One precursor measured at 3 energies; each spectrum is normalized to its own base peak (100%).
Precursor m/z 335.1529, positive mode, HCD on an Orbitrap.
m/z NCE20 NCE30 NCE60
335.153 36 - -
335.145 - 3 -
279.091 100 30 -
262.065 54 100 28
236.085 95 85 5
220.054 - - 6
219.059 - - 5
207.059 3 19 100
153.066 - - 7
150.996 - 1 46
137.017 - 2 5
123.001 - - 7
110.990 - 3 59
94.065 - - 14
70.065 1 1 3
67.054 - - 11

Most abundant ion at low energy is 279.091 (C12H15N4O2S+); at high energy it is 207.059 (C10H11N2OS+).
Selected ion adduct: [M+H]+
Deduce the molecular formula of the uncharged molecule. C16H22N4O2S
Report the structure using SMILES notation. N1(C(=O)NC(C)(C)C)CCCC(c2nnc(-c3ccsc3)o2)C1
